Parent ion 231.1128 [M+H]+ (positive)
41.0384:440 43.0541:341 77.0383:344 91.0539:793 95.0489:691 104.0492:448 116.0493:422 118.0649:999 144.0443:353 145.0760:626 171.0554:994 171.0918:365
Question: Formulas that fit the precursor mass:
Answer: C13H14N2O2 (0.0 ppm), C6H14N8S (-3.0 ppm), C8H15ClN6 (+3.7 ppm), C8H17F3N2S (-4.0 ppm), C10H15FN2O3 (-5.0 ppm); 7 CHNOPSFCl formulas within 5 ppm
Question: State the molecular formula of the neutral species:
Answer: C13H14N2O2
Question: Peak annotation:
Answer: 171.0918 C11H11N2+; 171.0554 C10H7N2O+; 145.0760 C9H9N2+; 77.0383 C6H5+; 41.0384 C3H5+
Question: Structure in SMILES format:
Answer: CC(C)c1nn(-c2ccccc2)cc1C(=O)O
Question: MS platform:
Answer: Orbitrap ID-X
Question: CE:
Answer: NCE 60%
